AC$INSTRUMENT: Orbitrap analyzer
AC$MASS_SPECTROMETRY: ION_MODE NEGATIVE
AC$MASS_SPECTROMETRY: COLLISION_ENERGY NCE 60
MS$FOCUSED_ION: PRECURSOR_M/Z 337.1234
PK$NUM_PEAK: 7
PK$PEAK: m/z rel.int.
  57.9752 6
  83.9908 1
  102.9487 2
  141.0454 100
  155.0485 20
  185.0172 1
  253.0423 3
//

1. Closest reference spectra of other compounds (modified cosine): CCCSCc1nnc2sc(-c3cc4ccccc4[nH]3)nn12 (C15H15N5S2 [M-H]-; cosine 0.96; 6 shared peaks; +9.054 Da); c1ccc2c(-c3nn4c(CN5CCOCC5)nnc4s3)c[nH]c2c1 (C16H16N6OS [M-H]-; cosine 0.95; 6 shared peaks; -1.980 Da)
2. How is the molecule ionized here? [M-H]-
3. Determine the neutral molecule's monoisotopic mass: 338.1314
4. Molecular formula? C17H18N6S
5. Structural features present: tertiary amine; benzene ring; indole; piperidine
6. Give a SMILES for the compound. c1ccc2[nH]c(-c3nn4c(CN5CCCCC5)nnc4s3)cc2c1
